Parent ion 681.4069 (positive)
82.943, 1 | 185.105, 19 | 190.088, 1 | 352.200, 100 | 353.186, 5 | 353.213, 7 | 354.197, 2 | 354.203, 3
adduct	[2M+Na]+
neutral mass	329.2103
formula	C19H27N3O2
fragments	352.200 C19H27N3NaO2+; 185.105 C10H14N2Na+
rdbe	8
smiles	C(=O)(NC1CCOC(C2CC2)C1)N1CCCC1c1cccc(C)n1
instrument	Bruker timsTOF Pro 2
collision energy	40 eV
ccs	265.4
